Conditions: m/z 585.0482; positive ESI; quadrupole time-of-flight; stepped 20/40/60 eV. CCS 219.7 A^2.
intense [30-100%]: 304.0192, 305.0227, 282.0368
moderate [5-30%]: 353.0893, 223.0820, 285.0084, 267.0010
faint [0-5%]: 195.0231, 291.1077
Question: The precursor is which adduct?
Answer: [2M+Na]+
Question: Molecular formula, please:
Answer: C11H11N3O2S2
